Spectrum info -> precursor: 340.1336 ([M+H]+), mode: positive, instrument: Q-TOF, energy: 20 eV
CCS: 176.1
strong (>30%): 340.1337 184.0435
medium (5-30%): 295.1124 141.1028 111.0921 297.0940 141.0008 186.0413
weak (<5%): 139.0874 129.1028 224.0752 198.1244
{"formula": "C15H21N3O4S", "neutral_losses": "CH3NO (formamide (or NH3 + CO)) to 295.1124", "name": "3-methyl-1-[2-(N-methylbenzenesulfonamido)acetyl]pyrrolidine-3-carboxamide", "smiles": "CN(CC(=O)N1CCC(C)(C(N)=O)C1)S(=O)(=O)c1ccccc1"}
